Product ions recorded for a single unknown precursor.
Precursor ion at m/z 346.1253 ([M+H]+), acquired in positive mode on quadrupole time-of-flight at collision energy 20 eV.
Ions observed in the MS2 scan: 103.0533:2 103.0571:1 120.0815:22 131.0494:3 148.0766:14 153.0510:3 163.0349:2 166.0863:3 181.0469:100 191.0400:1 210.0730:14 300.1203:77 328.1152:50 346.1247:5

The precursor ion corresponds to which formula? C19H18F2NO3+. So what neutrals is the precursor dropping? H2O (water) to 328.1152, CH2O2 (formic acid (or H2O + CO)) to 300.1203. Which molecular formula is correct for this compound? C19H17F2NO3. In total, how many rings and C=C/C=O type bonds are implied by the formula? 11. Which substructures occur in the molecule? carboxylic acid; amide; benzene ring; aryl fluoride. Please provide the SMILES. O=C(O)C(CNC(=O)C1CC1c1cccc(F)c1F)c1ccccc1. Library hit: 3-{[2-(2,3-difluorophenyl)cyclopropyl]formamido}-2-phenylpropanoic acid.
